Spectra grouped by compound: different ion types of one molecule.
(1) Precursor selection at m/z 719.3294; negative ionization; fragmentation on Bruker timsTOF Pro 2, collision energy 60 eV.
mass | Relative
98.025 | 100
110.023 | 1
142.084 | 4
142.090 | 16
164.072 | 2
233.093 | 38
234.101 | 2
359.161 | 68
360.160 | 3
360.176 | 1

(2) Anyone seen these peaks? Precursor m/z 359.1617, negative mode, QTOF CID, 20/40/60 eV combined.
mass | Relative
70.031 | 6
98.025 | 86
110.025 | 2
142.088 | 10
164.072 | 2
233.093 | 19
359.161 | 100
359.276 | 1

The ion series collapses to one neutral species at 360.1683 from 719.3294 as [2M-H]-, 360.1690 from 359.1617 as [M-H]-.
Formula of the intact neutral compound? C19H24N2O5. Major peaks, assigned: from the [2M-H]- precursor, 359.161 C19H23N2O5-, 233.093 C12H13N2O3-, 98.025 C4H4NO2-. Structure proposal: COc1ccc(N2CC(C(=O)NC3(CC(=O)O)CCCC3)CC2=O)cc1. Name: 2-{1-[1-(4-methoxyphenyl)-5-oxopyrrolidine-3-amido]cyclopentyl}acetic acid.
